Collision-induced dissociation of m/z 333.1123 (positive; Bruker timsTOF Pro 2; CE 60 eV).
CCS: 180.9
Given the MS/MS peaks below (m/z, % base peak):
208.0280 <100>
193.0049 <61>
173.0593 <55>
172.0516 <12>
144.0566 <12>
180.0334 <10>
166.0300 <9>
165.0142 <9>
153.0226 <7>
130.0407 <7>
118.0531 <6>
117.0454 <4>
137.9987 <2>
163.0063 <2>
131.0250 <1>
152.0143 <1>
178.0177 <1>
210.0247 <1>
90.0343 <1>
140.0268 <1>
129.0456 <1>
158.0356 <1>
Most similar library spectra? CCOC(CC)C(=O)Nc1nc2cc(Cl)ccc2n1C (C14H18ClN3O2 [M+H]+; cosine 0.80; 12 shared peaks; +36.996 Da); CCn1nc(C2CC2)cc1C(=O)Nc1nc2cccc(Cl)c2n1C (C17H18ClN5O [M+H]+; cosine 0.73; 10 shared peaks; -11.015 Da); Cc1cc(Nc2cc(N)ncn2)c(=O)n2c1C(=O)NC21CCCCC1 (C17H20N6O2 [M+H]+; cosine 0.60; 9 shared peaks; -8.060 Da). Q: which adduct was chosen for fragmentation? [M+H]+. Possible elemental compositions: C16H17ClN4O2 (+3.1 ppm), C13H21Cl2F3N2 (+4.9 ppm), C15H25O2PS2 (+5.0 ppm); 83 CHNOPSFCl formulas within 10 ppm. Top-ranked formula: C16H17ClN4O2. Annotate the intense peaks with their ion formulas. 193.0049 C10H6ClO2+. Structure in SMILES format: Nc1nccnc1C(=O)NC1(Cc2ccc(Cl)cc2)CCOC1.
